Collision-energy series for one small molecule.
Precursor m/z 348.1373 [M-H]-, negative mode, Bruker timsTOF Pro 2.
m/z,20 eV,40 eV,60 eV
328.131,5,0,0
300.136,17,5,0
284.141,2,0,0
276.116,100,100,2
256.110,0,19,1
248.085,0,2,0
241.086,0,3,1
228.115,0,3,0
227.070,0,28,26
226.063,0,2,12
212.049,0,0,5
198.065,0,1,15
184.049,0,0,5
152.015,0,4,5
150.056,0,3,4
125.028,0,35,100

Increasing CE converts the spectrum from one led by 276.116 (C14H15FN3O2-) to one led by 125.028 (C6H4FNO-).
Write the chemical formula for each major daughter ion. 276.116 C14H15FN3O2-; 125.028 C6H4FNO-. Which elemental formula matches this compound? C17H20FN3O4. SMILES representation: CCn1nc(C)c(C(=O)Nc2ccc(OC(C)C(=O)O)c(F)c2)c1C.
